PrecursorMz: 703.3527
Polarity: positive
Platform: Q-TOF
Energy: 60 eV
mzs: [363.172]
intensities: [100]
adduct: [2M+Na]+
neutral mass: 340.1821
formula: C17H28N2O3S
